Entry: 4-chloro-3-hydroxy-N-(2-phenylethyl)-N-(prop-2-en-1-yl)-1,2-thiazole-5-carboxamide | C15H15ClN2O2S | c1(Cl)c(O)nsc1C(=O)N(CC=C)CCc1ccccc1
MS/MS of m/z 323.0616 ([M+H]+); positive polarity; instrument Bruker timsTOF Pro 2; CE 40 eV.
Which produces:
-----
	77.040 = 11 (C6H5+)
	79.055 = 15 (C6H7+)
	91.055 = 3 (C7H7+)
	103.055 = 13 (C8H7+)
	105.071 = 100 (C8H9+)
	117.071 = 4 (C9H9+)
	118.936 = 2 (C3ClOS+)
	161.942 = 20 (C4HClNO2S+)
-----
CCS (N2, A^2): 166.6
